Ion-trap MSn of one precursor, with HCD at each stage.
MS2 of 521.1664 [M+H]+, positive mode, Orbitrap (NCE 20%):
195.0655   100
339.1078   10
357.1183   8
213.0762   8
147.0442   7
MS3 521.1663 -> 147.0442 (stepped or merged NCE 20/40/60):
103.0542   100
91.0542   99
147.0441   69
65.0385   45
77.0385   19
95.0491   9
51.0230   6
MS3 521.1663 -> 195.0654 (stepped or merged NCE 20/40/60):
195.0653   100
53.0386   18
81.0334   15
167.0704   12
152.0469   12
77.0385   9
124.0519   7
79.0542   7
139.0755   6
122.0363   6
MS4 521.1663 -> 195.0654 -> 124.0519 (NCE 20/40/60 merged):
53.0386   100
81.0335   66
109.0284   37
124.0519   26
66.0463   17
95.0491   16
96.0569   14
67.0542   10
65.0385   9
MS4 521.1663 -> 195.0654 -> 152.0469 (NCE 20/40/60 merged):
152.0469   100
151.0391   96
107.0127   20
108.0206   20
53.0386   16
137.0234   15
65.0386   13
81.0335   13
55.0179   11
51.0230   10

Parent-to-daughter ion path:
C25H29O12+ -(C16H22O10)-> C9H7O2+
C25H29O12+ -(C15H18O8)-> C10H11O4+ -(C3H3O2)-> C7H8O2+
C25H29O12+ -(C15H18O8)-> C10H11O4+ -(C2H3O)-> C8H8O3+
1. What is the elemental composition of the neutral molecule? C25H28O12
2. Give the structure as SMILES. COc1cc(C(=O)OCC2OC(Oc3ccccc3C=CC(=O)O)C(O)C(O)C2O)cc(OC)c1OC
